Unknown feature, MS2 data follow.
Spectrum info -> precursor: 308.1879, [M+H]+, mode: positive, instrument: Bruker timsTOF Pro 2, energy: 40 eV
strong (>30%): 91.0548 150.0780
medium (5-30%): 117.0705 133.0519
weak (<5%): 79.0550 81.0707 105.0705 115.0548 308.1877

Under [M+H]+, neutral M equals 308.1879 - 1.0073 = 307.1806 Da.
Accurate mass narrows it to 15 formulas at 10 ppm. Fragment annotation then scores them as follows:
C15H22FN5O -0.7 ppm, 100%
C18H21N5 +3.0 ppm, 100%
C17H25NO4 +7.4 ppm, 100%
C15H25N5S -8.0 ppm, 100%
Parsimony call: C18H21N5 (+3.0 ppm, RDBE 11) beats C17H25NO4, which covers the fragments equally but needs more heteroatom kinds.
Proposed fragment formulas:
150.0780 C6H8N5+, loss of C12H14
133.0519 C6H5N4+, loss of C12H17N
117.0705 C9H9+, loss of C9H13N5
91.0548 C7H7+, loss of C11H15N5; benzyl/tropylium
Explained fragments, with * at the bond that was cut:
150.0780 *Nc1ncnc2c1cnn2C
133.0519 *c1ncnc2c1cnn2C
91.0548 *C(*)c1ccccc1
Top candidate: 1-methyl-N-(4-phenylcyclohexyl)-1H-pyrazolo[3,4-d]pyrimidin-4-amine, C18H21N5, SMILES Cn1ncc2c(NC3CCC(c4ccccc4)CC3)ncnc21
